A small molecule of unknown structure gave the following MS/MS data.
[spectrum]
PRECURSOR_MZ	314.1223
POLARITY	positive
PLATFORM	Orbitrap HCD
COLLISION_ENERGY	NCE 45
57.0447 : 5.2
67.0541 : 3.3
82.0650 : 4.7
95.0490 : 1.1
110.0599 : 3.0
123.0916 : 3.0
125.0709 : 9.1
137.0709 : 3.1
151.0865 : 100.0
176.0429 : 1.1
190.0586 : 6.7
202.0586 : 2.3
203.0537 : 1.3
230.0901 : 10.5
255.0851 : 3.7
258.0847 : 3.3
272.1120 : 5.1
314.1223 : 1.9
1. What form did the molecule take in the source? [M+H]+
2. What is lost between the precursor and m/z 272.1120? C2H2O
3. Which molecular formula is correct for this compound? C13H14F3N5O
4. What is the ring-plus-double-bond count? 8
5. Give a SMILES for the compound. Cc1nnc(C2CCCN(c3nccc(C(F)(F)F)n3)C2)o1
6. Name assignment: 2-[3-(5-methyl-1,3,4-oxadiazol-2-yl)piperidin-1-yl]-4-(trifluoromethyl)pyrimidine
